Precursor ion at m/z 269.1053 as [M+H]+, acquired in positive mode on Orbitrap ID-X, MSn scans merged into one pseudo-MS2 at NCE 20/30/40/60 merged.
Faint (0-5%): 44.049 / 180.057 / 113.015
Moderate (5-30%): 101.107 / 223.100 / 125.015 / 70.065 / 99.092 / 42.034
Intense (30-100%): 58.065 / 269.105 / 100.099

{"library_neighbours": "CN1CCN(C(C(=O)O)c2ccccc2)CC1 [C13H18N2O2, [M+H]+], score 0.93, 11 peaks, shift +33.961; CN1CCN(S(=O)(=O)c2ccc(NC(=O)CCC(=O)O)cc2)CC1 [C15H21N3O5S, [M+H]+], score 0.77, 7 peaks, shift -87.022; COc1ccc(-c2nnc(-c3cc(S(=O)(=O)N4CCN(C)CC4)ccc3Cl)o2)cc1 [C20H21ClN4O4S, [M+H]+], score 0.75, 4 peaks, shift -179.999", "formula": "C13H17ClN2O2", "fragments": "223.100 C12H16ClN2+, 125.015 C7H6Cl+, 101.107 C5H13N2+, 100.099 C5H12N2+, 58.065 C3H8N+", "smiles": "CN1CCN(C(C(=O)O)c2cccc(Cl)c2)CC1"}
